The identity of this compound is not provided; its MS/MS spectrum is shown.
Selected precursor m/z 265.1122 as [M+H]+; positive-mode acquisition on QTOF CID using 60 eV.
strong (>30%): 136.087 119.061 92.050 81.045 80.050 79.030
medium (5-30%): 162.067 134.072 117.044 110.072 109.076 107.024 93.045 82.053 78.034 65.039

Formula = C12H16N4OS
Smiles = c1cc(C2CC2)nnc1NC(=O)NCC1CSC1
